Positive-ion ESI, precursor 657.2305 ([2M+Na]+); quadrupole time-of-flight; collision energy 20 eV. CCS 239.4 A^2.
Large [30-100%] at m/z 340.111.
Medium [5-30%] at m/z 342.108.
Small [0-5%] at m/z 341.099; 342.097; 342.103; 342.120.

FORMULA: C16H19N3O2S
